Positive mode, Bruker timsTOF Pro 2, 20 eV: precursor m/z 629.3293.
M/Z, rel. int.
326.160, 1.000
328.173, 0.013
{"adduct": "[2M+Na]+", "neutral_mass": "303.1695", "formula": "C15H21N5O2", "fragments": "326.160 C15H21N5NaO2+"}
